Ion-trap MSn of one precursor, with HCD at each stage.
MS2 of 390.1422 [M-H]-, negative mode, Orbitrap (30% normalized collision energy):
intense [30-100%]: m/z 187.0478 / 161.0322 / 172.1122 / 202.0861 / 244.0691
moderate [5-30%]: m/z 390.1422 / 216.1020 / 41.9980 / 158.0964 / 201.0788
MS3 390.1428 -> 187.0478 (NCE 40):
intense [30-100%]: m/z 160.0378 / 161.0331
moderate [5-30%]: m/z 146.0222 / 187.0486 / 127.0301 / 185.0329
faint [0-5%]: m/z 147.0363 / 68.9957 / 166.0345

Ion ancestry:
C20H19F3N3O2- -(C12H13NO2)-> C8H6F3N2-
- Determine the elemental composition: C20H20F3N3O2
- Give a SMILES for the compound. C(CC)(C(=O)N1CCN(c2ccnc(C(F)(F)F)c2)C(=O)C1)c1ccccc1
- Proposed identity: 4-(2-Phenylbutanoyl)-1-[2-(trifluoromethyl)pyridin-4-yl]piperazin-2-one
